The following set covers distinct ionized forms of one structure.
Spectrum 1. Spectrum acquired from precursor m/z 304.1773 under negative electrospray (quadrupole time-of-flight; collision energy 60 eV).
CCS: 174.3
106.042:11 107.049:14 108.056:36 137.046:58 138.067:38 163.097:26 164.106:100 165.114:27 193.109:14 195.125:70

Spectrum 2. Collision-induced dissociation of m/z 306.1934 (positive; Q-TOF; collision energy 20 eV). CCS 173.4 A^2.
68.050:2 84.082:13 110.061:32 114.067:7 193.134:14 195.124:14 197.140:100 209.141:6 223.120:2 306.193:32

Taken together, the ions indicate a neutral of 305.1846 from 304.1773 as [M-H]-, 305.1861 from 306.1934 as [M+H]+.
Predicted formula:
C15H23N5O2
Key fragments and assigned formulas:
from the [M+H]+ precursor, 197.140 C9H17N4O+, 195.124 C9H15N4O+, 193.134 C11H17N2O+, 110.061 C6H8NO+, 84.082 C5H10N+
SMILES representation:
COCc1n[nH]c(C2CCCCN2Cc2c(C)noc2C)n1
